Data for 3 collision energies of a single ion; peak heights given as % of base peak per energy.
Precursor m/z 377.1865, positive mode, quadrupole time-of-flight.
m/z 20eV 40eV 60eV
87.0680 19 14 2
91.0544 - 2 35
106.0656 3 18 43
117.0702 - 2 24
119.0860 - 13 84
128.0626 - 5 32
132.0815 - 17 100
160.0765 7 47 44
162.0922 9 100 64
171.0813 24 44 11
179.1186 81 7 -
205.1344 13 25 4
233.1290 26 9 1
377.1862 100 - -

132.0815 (C9H10N+) becomes the base peak at high energy, while 377.1862 (C23H25N2O3+) holds that role at low energy.
Selected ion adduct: [M+H]+. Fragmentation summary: 233.1290 C13H17N2O2+; 205.1344 C12H17N2O+; 179.1186 C10H15N2O+; 171.0813 C12H11O+; 162.0922 C10H12NO+; 160.0765 C10H10NO+; 132.0815 C9H10N+; 128.0626 C10H8+. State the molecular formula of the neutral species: C23H24N2O3. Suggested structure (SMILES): CC(Oc1cccc2ccccc12)C(=O)Nc1ccc(CC(=O)N(C)C)cc1. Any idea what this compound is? N-{4-[(dimethylcarbamoyl)methyl]phenyl}-2-(naphthalen-1-yloxy)propanamide.
